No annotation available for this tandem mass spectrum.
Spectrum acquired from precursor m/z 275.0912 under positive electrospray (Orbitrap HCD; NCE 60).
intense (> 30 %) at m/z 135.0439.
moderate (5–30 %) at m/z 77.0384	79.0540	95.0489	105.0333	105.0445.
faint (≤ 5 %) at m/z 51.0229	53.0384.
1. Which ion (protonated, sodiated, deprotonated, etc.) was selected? [M+H]+
2. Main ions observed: 135.0439 C8H7O2+; 95.0489 C6H7O+; 79.0540 C6H7+
3. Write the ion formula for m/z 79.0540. C6H7+
4. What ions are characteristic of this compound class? 135.0439 = methylenedioxybenzyl or methoxybenzoyl; 77.0384 = phenyl
5. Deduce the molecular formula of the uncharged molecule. C15H14O5
6. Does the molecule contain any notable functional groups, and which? methoxy; benzene ring
7. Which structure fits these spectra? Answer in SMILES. c1cc2c(cc1CCc1cc(OC)cc(=O)o1)OCO2
8. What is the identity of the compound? 6-[2-(1,3-benzodioxol-5-yl)ethyl]-4-methoxypyran-2-one
